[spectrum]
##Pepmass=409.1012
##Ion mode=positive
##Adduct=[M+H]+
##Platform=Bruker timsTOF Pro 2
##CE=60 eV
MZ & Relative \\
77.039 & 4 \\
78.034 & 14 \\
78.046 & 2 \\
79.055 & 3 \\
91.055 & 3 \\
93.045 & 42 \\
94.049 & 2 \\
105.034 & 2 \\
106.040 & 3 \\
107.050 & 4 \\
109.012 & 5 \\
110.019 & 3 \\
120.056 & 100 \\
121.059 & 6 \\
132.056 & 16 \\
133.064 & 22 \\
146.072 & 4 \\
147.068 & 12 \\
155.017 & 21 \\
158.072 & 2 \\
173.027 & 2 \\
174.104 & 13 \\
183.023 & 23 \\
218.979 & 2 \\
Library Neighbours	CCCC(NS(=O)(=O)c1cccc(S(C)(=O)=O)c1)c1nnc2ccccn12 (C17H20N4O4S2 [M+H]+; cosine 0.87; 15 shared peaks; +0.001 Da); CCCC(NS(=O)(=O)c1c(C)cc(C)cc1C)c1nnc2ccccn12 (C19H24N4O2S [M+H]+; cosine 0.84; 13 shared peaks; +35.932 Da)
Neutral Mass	408.0926
Candidate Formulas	C14H18F6N2O3S (-0.8 ppm), C17H20N4O4S2 (+3.3 ppm), C12H20F4N4O3S2 (+6.4 ppm), C13H20F4N2O6S (-9.5 ppm); 226 CHNOPSFCl formulas within 10 ppm
Formula	C17H20N4O4S2
Smiles	CCCC(NS(=O)(=O)c1ccc(S(C)(=O)=O)cc1)c1nnc2ccccn12
